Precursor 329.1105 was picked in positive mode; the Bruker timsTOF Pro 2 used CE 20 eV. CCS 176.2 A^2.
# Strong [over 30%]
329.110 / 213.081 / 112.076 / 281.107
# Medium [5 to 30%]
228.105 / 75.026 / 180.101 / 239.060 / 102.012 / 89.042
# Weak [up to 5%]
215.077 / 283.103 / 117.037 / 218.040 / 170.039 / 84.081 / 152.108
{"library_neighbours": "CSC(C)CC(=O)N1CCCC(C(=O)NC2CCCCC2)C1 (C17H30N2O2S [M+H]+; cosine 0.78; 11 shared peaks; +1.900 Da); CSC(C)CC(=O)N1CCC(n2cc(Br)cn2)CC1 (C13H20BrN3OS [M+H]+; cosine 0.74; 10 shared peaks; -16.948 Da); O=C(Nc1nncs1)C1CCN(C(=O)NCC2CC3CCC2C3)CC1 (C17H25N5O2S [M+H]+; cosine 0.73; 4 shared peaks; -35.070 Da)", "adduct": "[M+H]+", "formula": "C13H20N4O2S2", "precursor_ion": "C13H21N4O2S2+", "fragments": "281.107 C12H17N4O2S+; 228.105 C11H18NO2S+; 213.081 C8H13N4OS+; 112.076 C6H10NO+; 75.026 C3H7S+", "smiles": "CSC(C)CC(=O)N1CCC(C(=O)Nc2nncs2)CC1"}
